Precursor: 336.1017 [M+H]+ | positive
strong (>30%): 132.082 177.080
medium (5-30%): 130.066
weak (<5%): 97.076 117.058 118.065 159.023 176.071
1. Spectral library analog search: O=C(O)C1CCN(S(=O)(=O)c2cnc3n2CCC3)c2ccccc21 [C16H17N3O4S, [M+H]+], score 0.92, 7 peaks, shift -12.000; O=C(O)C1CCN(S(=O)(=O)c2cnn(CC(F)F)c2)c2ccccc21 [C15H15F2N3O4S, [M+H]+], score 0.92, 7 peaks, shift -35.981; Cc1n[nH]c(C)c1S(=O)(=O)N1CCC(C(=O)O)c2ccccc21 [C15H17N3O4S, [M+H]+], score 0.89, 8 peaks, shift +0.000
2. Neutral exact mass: 335.0940
3. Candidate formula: C15H17N3O4S
4. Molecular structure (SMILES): Cc1nc(S(=O)(=O)N2CCC(C(=O)O)c3ccccc32)cn1C
5. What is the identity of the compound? 1-[(1,2-dimethyl-1H-imidazol-4-yl)sulfonyl]-1,2,3,4-tetrahydroquinoline-4-carboxylic acid
6. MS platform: Bruker timsTOF Pro 2
7. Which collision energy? 40 eV
8. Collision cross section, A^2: 167.8
